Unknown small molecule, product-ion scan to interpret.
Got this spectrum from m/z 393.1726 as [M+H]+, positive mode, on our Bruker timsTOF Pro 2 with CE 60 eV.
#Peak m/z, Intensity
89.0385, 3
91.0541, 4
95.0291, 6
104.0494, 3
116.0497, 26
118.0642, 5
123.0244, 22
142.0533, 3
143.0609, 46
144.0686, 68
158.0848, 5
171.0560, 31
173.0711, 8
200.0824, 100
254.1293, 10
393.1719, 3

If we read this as [M+H]+, the neutral should be 393.1726 - 1.0073 = 392.1653 Da.
Of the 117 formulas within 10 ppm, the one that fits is C22H21FN4O2 (+1.2 ppm, RDBE 14).
Product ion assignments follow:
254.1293 C15H16N3O+, loss of C7H6FNO
173.0711 C10H9N2O+, loss of C12H13FN2O
144.0686 C9H8N2+, loss of C13H14FN2O2
143.0609 C9H7N2+, loss of C13H15FN2O2
123.0244 C7H4FO+, loss of C15H18N4O
118.0642 C8H8N+, loss of C14H14FN3O2
116.0497 C8H6N+, loss of C14H16FN3O2
95.0291 C6H4F+, loss of C16H18N4O2
89.0385 C7H5+, loss of C15H17FN4O2
Conclusion: 4-fluoro-N-{1-[4-(1H-imidazol-1-yl)benzoyl]piperidin-4-yl}benzamide, C22H21FN4O2, O=C(NC1CCN(C(=O)c2ccc(-n3ccnc3)cc2)CC1)c1ccc(F)cc1.
